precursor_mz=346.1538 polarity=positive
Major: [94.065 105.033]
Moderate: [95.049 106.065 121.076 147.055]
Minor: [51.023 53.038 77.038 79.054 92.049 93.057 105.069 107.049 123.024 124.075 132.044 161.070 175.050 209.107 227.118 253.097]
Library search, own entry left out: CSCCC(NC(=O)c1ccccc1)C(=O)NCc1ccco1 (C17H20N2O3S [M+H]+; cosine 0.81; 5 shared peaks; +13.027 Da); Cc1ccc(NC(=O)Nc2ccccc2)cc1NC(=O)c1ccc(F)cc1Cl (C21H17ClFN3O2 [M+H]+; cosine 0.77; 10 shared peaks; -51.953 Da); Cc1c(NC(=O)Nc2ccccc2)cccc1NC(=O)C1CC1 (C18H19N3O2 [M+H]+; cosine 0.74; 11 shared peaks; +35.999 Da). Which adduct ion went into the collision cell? [M+H]+. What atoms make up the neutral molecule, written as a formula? C21H19N3O2. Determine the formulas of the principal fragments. 253.097 C15H13N2O2+; 147.055 C8H7N2O+; 121.076 C7H9N2+; 106.065 C7H8N+; 105.033 C7H5O+; 94.065 C6H8N+; 77.038 C6H5+. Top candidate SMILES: Cc1cc(NC(=O)Nc2ccccc2)ccc1NC(=O)c1ccccc1. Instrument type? Orbitrap ID-X. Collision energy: 60% (normalized).
